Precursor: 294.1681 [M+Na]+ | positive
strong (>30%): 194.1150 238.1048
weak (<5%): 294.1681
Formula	C14H25NO4
Smiles	CCOC(=O)C1CCCCC1NC(=O)OC(C)(C)C
Instrument	Orbitrap ID-X
Collision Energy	NCE 30
